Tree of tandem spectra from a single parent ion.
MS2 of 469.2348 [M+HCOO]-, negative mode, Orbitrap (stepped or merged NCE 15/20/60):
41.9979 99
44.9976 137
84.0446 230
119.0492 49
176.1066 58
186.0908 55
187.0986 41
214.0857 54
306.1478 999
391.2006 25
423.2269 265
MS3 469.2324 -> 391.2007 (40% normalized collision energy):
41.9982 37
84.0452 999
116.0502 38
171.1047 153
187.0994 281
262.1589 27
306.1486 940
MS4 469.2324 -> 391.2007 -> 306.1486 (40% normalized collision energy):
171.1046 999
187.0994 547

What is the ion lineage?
C26H33N2O6- -(C2H6O3)-> C24H27N2O3- -(C4H7NO)-> C20H20NO2-
formula: C25H32N2O4
smiles: COC(=O)CCCNC(=O)C(Cc1ccccc1)NC(=O)c1ccc(C(C)(C)C)cc1
